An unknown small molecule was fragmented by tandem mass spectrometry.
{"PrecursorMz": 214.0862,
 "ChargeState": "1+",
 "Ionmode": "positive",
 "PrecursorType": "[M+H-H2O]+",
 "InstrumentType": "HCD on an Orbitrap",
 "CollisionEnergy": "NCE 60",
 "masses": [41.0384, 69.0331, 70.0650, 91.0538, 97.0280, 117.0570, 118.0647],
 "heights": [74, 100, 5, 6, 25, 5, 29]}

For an [M+H-H2O]+ ion, the uncharged species has mass 214.0862 + 17.0033 = 231.0895 Da.
Within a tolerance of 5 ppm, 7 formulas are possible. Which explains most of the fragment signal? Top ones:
C13H13NO3 -0.2 ppm, 100%
C5H15ClFN5O2 -1.5 ppm, 57%
C6H13N7OS -3.2 ppm, 32%
C8H14ClN5O +3.5 ppm, 59%
C7H14N5O2P +4.2 ppm, 78%
The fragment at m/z 97.0280 argues against C7H14N5O2P, since only C13H13NO3 gives a fit, namely C5H5O2+.
Most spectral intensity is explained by C13H13NO3; it sits at -0.2 ppm with RDBE 8.
Breaking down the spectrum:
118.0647 C8H8N+, loss of C5H4O2
117.0570 C8H7N+, loss of C5H5O2
97.0280 C5H5O2+, loss of C8H7N
91.0538 C7H7+, loss of C6H5NO2; benzyl/tropylium
70.0650 C4H8N+, loss of C9H4O2
69.0331 C4H5O+, loss of C9H7NO
41.0384 C3H5+, loss of C10H7NO2
Note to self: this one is O=C(O)C1(C(=O)N2Cc3ccccc3C2)CC1, C13H13NO3.
